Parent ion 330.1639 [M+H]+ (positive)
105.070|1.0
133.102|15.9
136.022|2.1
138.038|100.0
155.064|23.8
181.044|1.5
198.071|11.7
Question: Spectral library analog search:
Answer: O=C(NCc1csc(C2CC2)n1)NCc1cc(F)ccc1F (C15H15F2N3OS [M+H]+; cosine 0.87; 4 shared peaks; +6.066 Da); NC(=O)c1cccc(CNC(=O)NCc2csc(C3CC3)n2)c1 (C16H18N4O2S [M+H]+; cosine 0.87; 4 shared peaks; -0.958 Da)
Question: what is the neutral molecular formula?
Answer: C18H23N3OS
Question: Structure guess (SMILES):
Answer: Cc1cccc(C(C)(C)NC(=O)NC(c2nccs2)C2CC2)c1
Question: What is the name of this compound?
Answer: 3-[cyclopropyl(1,3-thiazol-2-yl)methyl]-1-[2-(3-methylphenyl)propan-2-yl]urea
Question: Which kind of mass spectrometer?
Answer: Bruker timsTOF Pro 2
Question: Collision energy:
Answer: 20 eV
Question: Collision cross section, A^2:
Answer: 175.4
